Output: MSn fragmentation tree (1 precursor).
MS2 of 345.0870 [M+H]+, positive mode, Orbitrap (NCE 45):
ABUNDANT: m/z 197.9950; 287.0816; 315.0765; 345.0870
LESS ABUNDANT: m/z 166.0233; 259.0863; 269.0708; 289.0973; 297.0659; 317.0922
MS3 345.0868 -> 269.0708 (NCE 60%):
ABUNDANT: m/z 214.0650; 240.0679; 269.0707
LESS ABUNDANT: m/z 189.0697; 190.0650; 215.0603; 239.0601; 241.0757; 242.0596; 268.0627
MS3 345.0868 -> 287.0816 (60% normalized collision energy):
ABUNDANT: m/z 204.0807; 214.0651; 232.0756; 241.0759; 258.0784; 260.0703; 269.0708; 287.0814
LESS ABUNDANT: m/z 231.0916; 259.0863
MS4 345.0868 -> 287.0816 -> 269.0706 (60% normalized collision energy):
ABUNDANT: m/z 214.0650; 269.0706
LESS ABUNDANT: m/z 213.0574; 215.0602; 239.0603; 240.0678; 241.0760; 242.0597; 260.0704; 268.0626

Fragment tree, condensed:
C20H13N2O4+ -(C2H4O3)-> C18H9N2O+
C20H13N2O4+ -(C2H2O2)-> C18H11N2O2+ -(H2O)-> C18H9N2O+
- Give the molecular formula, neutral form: C20H12N2O4
- Structure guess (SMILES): c12ccc(-c3c4c([nH]c(=O)c3C#N)-c3ccccc3OC4)cc1OCO2
